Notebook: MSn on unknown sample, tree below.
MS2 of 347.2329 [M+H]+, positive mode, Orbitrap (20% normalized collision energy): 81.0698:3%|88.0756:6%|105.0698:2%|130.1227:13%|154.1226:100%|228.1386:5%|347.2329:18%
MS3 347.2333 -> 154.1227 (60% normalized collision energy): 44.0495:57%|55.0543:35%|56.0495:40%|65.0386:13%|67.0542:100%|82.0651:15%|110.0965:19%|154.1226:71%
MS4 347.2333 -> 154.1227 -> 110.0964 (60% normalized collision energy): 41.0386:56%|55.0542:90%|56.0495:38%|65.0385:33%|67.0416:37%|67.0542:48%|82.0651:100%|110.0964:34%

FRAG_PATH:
C20H31N2O3+ -(C11H15NO2)-> C9H16NO+ -(C2H4O)-> C7H12N+
Give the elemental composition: C20H30N2O3. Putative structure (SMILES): COCc1cccc(CNC(=O)CC2(N3CCOCC3)CCCC2)c1.
